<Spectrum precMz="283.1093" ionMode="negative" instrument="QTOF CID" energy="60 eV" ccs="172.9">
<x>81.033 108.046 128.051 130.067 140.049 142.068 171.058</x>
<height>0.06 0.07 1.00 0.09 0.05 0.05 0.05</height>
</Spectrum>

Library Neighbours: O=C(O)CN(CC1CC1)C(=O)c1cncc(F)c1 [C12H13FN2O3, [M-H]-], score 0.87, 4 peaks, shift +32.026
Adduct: [M-H]-
Neutral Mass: 284.1161
Formula: C16H16N2O3
Precursor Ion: C16H15N2O3-
Smiles: O=C(NC1(C(=O)O)CCCC1)c1ccc2ncccc2c1
